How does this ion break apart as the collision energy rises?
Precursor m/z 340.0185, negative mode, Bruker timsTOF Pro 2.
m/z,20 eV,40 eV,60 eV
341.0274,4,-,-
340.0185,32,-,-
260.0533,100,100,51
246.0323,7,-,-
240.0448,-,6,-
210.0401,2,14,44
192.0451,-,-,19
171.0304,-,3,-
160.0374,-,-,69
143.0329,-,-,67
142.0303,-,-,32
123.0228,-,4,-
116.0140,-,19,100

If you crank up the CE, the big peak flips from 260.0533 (C14H8F2NO2-) to 116.0140 (C7H2NO-).
Adduct: [M-H]-
Fragments: 260.0533 C14H8F2NO2-, 192.0451 C13H6NO-, 143.0329 C7H5F2O-, 116.0140 C7H2NO-
Formula: C15H10ClF2NO4
Smiles: O=C(Nc1ccc(Cl)c(C(=O)O)c1)c1cccc(OC(F)F)c1
Name: 2-chloro-5-[3-(difluoromethoxy)benzamido]benzoic acid
